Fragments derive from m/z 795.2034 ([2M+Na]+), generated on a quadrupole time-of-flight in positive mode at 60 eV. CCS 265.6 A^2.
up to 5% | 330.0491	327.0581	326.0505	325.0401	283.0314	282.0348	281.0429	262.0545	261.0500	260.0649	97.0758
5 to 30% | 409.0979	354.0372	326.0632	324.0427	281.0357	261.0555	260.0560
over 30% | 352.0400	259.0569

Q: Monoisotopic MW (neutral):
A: 386.1082
Q: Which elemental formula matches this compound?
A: C15H22N4O4S2
Q: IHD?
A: 7
Q: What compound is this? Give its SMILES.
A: O=S(=O)(c1ccc(C)s1)N1CCN(CC(=O)NC(=O)NC2CC2)CC1
